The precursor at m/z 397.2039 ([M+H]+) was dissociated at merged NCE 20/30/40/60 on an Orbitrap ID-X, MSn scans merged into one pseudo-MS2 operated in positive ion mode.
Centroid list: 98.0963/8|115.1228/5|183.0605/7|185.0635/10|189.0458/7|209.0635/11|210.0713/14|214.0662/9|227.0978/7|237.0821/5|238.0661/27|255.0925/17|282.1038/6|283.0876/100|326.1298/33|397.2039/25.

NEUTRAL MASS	396.1962
PRECURSOR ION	C22H26FN4O2+
FRAGMENTS	326.1298 C18H17FN3O2+; 283.0876 C16H12FN2O2+; 255.0925 C15H12FN2O+; 238.0661 C15H9FNO+; 227.0978 C14H12FN2+; 210.0713 C14H9FN+; 209.0635 C14H8FN+; 98.0963 C6H12N+
NEUTRAL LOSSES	C4H9N (pyrrolidine) to 326.1298
FORMULA	C22H25FN4O2
GROUPS	amide, lactam, tertiary amine, benzene ring, pyrrolidine, aryl fluoride
NAME	Toceranib
SMILES	Cc1[nH]c(C=C2C(=O)Nc3ccc(F)cc32)c(C)c1C(=O)NCCN1CCCC1
